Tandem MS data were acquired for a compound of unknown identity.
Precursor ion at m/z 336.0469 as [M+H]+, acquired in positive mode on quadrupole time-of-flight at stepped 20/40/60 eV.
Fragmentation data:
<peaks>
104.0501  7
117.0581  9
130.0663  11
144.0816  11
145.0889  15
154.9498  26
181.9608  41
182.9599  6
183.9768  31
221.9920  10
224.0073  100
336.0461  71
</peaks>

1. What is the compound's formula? C13H14BrN5O
2. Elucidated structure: C1C(NC(=O)c2c[nH]nn2)CCN1c1ccccc1Br
